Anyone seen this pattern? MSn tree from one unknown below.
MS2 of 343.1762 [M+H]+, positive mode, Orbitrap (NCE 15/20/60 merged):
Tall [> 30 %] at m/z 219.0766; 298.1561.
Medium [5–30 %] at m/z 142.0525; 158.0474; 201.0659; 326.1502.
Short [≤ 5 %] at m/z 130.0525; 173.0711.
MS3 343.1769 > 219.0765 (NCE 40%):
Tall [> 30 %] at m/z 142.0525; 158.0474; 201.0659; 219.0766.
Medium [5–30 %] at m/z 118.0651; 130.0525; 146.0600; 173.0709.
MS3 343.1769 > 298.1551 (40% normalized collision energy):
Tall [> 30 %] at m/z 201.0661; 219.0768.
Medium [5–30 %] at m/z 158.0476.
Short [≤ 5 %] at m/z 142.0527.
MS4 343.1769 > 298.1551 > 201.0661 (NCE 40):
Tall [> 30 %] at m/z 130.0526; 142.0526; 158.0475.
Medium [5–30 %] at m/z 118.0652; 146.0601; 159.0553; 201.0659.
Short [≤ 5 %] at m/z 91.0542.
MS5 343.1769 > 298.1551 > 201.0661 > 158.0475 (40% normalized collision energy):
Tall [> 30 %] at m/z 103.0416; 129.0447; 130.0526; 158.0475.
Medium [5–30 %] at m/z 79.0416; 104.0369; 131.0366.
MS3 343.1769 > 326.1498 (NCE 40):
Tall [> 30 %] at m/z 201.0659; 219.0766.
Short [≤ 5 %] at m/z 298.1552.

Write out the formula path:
C18H23N4O3+ -(CH3NO)-> C17H20N3O2+ -(C6H11N)-> C11H9N2O2+ -(C2H3O)-> C9H6N2O+
C18H23N4O3+ -(H3N)-> C18H20N3O3+
FORMULA	C18H22N4O3
SMILES	COc1ccc(-n2ccc(C(=O)NC3(C(N)=O)CCCCC3)n2)cc1
